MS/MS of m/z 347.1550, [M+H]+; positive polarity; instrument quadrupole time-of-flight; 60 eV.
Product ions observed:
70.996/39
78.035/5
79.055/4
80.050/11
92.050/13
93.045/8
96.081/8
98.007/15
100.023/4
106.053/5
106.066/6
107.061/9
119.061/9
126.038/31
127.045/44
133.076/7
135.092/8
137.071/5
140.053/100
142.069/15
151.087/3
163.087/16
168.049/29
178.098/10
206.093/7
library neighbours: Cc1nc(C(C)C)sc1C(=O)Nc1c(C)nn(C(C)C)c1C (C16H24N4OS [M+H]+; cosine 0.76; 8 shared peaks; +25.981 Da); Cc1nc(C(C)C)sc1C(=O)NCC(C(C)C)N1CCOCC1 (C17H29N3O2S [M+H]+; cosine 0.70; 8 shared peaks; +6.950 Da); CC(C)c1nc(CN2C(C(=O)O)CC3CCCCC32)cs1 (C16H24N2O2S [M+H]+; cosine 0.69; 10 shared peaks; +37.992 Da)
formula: C17H22N4O2S
precursor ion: C17H23N4O2S+
smiles: Cc1nc(C(C)C)sc1C(=O)Nc1ccc(N2CCOCC2)cn1
